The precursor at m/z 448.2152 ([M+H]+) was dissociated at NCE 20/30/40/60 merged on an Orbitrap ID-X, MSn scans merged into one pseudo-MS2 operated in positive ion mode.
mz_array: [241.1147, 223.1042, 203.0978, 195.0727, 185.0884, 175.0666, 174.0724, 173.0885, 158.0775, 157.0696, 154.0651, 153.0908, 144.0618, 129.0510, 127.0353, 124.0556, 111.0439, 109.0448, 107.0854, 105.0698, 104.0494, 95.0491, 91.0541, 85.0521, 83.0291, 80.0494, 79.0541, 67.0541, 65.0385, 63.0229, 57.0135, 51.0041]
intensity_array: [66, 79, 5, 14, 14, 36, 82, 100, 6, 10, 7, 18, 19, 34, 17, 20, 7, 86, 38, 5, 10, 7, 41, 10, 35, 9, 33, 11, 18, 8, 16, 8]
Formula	C22H27F2N5O3
Smiles	CC(F)(F)c1ccc(Cn2cc(CCNC(=O)C34CCC(C(=O)O)(CC3)CC4)nn2)nc1
